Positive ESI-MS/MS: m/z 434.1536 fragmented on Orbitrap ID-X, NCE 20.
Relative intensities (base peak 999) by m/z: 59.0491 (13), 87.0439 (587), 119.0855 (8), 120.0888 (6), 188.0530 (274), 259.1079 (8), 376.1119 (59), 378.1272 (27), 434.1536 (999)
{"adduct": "[M+H]+", "neutral_mass": "433.1460", "candidate_formulas": "C14H28ClN3O10 (0.0 ppm), C24H23N3O3S (+0.7 ppm), C18H29Cl2N5OS (-1.5 ppm), C11H25ClF5N7OS (+3.1 ppm); 98 CHNOPSFCl formulas within 5 ppm", "formula": "C24H23N3O3S", "fragments": "376.1119 C21H18N3O2S+, 188.0530 C11H10NS+, 87.0439 C4H7O2+", "smiles": "n1c(-c2ccc(C)cc2)csc1Cn1nc(CC2OCCCO2)c2ccccc2c1=O", "name": "PHT-7.3"}
